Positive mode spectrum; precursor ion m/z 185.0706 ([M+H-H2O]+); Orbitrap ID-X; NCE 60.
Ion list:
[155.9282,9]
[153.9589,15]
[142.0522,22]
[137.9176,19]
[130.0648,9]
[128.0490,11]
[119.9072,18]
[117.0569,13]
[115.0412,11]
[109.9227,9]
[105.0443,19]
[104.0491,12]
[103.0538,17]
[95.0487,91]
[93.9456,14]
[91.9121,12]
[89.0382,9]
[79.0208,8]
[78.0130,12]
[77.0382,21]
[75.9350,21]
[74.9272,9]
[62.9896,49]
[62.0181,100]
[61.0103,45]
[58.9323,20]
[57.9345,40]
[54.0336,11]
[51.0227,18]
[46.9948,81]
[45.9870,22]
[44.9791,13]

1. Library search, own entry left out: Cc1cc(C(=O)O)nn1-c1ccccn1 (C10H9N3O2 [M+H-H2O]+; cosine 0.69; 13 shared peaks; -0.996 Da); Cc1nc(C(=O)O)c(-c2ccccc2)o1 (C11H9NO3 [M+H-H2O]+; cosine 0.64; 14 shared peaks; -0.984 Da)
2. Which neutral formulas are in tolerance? C11H10N2O2 (-1.7 ppm), C6H11ClN6 (+2.6 ppm), C6H10F4N2O (+4.8 ppm); 4 CHNOPSFCl formulas within 5 ppm
3. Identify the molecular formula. C11H10N2O2
4. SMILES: Cc1cn(-c2ccccc2)nc1C(=O)O
5. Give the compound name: 4-methyl-1-phenyl-1H-pyrazole-3-carboxylic acid
